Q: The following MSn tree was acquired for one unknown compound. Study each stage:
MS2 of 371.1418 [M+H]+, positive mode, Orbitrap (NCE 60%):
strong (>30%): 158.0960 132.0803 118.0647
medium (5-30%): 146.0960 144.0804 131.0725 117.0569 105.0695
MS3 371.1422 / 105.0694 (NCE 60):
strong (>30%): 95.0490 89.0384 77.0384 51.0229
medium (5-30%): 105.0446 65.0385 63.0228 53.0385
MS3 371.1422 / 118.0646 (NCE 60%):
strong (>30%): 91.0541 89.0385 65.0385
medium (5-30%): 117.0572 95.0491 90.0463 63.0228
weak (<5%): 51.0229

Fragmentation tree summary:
C20H23N2O3S+, minus C12H14N2O3S gives C8H9+
C20H23N2O3S+, minus C12H15NO3S gives C8H8N+
Which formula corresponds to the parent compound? C20H22N2O3S
Inferred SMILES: c1cc(N2C(=O)N(c3cccc(C)c3C)C3CS(=O)(=O)CC32)ccc1C
